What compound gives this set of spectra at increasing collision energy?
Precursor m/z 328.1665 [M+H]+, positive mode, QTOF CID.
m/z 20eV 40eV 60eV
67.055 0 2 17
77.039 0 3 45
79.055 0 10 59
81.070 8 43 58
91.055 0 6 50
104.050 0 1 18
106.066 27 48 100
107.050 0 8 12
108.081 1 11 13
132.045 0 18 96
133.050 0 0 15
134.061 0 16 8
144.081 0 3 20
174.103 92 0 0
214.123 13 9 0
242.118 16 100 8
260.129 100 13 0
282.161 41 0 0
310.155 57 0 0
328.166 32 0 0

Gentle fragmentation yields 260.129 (C15H18NO3+) as the main ion, while stronger fragmentation makes 106.066 (C7H8N+) the main ion.
Question: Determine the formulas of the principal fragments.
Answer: 310.155 C18H20N3O2+; 282.161 C17H20N3O+; 260.129 C15H18NO3+; 242.118 C15H16NO2+; 214.123 C14H16NO+; 174.103 C10H12N3+; 134.061 C8H8NO+; 132.045 C8H6NO+
Question: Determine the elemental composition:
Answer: C18H21N3O3
Question: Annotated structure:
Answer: O=C(CC1(C(=O)O)CCCC1)Nc1cccc(Cn2cccn2)c1
